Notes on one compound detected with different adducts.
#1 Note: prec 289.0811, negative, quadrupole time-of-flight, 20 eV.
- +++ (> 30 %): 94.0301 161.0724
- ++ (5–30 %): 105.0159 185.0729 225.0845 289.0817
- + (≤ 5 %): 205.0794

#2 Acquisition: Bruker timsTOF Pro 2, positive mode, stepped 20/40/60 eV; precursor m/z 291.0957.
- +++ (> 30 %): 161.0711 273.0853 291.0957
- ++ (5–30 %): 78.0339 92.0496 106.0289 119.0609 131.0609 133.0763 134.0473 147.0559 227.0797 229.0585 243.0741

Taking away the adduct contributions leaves 290.0884 from 289.0811 as [M-H]-; 290.0884 from 291.0957 as [M+H]+.
Formula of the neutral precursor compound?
C12H13F3N2O3
Annotated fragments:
from the [M-H]- precursor, 225.0845 C11H11F2N2O-, 161.0724 C9H9N2O-, 105.0159 C4H3F2O-, 94.0301 C5H4NO-
Top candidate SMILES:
O=C(O)c1cccnc1N1CCOC(CC(F)(F)F)C1
